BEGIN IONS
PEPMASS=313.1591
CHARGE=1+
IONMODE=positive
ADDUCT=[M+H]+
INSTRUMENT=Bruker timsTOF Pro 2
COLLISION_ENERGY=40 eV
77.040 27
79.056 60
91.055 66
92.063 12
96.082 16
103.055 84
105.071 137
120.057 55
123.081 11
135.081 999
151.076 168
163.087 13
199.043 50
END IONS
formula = C15H24N2O3S
diagnostic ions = 77.040 = phenyl
smiles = COc1cc(C)c(S(=O)(=O)N2CCC(CN)CC2)cc1C
name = 1-[1-(4-methoxy-2,5-dimethylbenzenesulfonyl)piperidin-4-yl]methanamine
